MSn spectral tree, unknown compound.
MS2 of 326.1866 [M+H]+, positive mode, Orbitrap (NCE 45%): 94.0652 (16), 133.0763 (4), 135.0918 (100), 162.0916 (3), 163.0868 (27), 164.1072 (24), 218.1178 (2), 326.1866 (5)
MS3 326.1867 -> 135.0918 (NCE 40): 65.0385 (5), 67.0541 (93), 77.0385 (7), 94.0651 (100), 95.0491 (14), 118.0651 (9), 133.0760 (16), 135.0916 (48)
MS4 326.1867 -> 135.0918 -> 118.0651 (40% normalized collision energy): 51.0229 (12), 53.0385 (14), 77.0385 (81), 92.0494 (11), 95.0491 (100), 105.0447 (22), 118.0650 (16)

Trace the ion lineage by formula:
C19H24N3O2+ -(C11H13NO2)-> C8H11N2+ -(H3N)-> C8H8N+
Question: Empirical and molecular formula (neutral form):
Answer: C19H23N3O2
Question: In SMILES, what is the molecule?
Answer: COc1ccc2c(c1)CCN(C(=O)C1CCc3nc(C)[nH]c3C1)C2
